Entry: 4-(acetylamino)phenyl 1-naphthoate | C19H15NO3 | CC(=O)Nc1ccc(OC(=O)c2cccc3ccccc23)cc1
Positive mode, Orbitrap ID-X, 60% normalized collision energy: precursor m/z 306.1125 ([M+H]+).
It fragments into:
Intense (above 30% of base peak) at m/z 155.0484 / 145.0643 / 146.0596 / 105.0694.
Moderate (5-30%) at m/z 128.0491 / 105.0329 / 127.0541.
Faint (below 5%) at m/z 79.0538 / 103.0537 / 95.0487 / 117.0692.
